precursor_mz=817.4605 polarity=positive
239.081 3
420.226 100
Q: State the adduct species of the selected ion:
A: [2M+Na]+
Q: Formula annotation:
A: C23H31N3O3
Q: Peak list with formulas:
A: 420.226 C23H31N3NaO3+, 239.081 C14H11N2O2+
Q: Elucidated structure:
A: O=C1c2ccccc2CCN1CCNC(=O)N1CC2(CCC2)C1C1CCOCC1
Q: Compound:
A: 1-(oxan-4-yl)-N-[2-(1-oxo-1,2,3,4-tetrahydroisoquinolin-2-yl)ethyl]-2-azaspiro[3.3]heptane-2-carboxamide
Q: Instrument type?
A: Bruker timsTOF Pro 2
Q: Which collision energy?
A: stepped 20/40/60 eV
Q: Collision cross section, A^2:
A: 281.7
